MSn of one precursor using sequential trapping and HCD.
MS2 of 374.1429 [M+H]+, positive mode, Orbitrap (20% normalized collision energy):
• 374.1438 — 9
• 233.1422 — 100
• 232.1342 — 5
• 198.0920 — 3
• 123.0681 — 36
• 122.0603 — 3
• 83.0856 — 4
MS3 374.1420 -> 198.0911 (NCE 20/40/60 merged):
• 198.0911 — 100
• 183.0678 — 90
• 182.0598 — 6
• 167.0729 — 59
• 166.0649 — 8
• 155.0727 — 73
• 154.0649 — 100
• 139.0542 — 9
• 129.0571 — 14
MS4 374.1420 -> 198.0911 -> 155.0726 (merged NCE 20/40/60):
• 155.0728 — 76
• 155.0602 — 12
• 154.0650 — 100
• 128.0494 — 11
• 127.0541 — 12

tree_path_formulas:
C20H24NO4S+ -(C7H12O3S)-> C13H12NO+ -(C2H3O)-> C11H9N+
Predicted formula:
C20H23NO4S
Molecular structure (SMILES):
COc1ccc(N(C(=O)C2CCCCC2)S(=O)(=O)c2ccccc2)cc1
